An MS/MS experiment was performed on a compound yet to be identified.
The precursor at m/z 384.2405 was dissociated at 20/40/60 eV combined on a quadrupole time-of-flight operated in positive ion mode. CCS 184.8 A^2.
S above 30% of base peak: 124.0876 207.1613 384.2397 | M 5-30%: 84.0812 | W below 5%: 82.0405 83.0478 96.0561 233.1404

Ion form [M+H]+; neutral M computed as 384.2405 - 1.0073 = 383.2332.
Even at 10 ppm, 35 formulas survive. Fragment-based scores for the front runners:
C21H29N5O2 +2.9 ppm, 100%
C16H30ClN9 +5.1 ppm, 100%
C20H33NO6 +6.4 ppm, 100%
C16H27F2N9 -6.6 ppm, 100%
C19H28F3N5 +9.2 ppm, 100%
No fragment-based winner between C21H29N5O2 and C16H30ClN9; C21H29N5O2 is assigned (+2.9 ppm, RDBE 10).
Major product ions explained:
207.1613 C11H19N4+, loss of C10H11NO2
124.0876 C6H10N3+, loss of C15H20N2O2
84.0812 C5H10N+, loss of C16H20N4O2; tetrahydropyridinium (piperidine type)
Compound: CCOc1cccc(CNC(=O)N2CCCCC2c2nnc3n2CCCC3)c1; Formula: C21H29N5O2
